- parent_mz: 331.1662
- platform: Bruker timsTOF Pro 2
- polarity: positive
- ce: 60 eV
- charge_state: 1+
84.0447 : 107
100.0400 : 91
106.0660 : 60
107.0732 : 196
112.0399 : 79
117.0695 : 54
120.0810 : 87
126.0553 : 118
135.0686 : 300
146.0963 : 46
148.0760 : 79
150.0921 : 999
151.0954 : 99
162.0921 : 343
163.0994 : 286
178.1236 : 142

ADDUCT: [M+H]+
NEUTRAL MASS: 330.1580
PRECURSOR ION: C18H23N2O4+
FRAGMENTS: 163.0994 C10H13NO+, 162.0921 C10H12NO+, 150.0921 C9H12NO+, 135.0686 C8H9NO+, 107.0732 C7H9N+
FORMULA: C18H22N2O4
GROUPS: amide, imide, methoxy, benzene ring
SMILES: COc1ccc(C)c2c1N(C(=O)CCN1C(=O)CCC1=O)CCC2
